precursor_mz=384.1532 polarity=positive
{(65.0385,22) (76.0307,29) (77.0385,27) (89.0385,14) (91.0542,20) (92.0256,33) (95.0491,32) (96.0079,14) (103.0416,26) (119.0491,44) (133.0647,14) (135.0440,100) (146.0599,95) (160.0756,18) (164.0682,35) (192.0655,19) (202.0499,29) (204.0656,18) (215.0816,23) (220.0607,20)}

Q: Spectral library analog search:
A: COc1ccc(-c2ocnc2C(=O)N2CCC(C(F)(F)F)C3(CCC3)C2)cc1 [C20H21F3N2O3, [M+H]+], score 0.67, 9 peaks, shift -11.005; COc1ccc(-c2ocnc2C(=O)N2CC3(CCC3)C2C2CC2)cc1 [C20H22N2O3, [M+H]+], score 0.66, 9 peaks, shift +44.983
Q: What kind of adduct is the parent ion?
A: [M+H]+
Q: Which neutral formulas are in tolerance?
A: C18H20F3N3O3 (+0.6 ppm), C15H30ClN3O2S2 (-2.3 ppm), C14H24F6NO2P (+2.7 ppm), C21H19F2N3O2 (+3.6 ppm); 49 CHNOPSFCl formulas within 5 ppm
Q: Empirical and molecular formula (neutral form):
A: C18H20F3N3O3
Q: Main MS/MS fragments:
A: 164.0682 C7H9F3N+, 146.0599 C9H8NO+, 95.0491 C6H7O+
Q: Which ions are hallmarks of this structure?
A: 77.0385 = phenyl
Q: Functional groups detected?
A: amide, methoxy, tertiary amine, benzene ring, pyrrolidine, trifluoromethyl
Q: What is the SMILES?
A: COc1ccc(-c2ocnc2C(=O)NCC2CCN(CC(F)(F)F)C2)cc1
Q: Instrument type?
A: Orbitrap ID-X, MSn scans merged into one pseudo-MS2
Q: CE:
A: NCE 20/30/40/60 merged
